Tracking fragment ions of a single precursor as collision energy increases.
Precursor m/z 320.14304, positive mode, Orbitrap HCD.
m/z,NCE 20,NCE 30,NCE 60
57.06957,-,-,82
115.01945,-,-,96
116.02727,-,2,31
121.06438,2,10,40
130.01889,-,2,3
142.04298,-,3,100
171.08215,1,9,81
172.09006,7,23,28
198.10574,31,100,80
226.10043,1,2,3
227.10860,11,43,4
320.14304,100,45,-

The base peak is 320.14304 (C16H22N3O2S+) when the collision energy is low and 142.04298 (C5H8N3S+) when it is high.
{"adduct": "[M+H]+", "fragments": "198.10574 C9H16N3S+; 172.09006 C7H14N3S+; 171.08215 C7H13N3S+; 142.04298 C5H8N3S+; 121.06438 C8H9O+; 116.02727 C3H6N3S+; 115.01945 C3H5N3S+; 57.06957 C4H9+", "formula": "C16H21N3O2S", "smiles": "CC(Oc1ccccc1)C(=O)Nc1nnc(CC(C)(C)C)s1"}
